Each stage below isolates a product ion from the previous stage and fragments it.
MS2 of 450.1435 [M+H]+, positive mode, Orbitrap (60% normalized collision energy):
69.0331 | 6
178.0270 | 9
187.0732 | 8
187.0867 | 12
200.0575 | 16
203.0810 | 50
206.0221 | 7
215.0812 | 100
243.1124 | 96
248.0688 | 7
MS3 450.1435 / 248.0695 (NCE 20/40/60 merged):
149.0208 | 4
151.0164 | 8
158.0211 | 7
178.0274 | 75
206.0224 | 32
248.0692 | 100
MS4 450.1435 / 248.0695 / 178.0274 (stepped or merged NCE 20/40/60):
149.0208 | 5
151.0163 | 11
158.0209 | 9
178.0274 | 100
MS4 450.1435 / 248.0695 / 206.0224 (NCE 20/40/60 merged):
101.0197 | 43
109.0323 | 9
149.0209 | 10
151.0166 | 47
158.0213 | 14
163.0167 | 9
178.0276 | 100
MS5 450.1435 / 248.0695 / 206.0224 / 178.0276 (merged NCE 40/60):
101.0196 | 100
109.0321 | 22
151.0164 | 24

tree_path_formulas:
C22H20F4N3O3+, minus C11H10N2O2 gives C11H10F4NO+, minus C4H6O gives C7H4F4N+
C22H20F4N3O3+, minus C11H10N2O2 gives C11H10F4NO+, minus C3H6 gives C8H4F4NO+, minus CO gives C7H4F4N+
{"formula": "C22H19F4N3O3", "smiles": "COc1ccc(-c2ccc(=O)n(CCCC(=O)Nc3ccc(F)c(C(F)(F)F)c3)n2)cc1"}
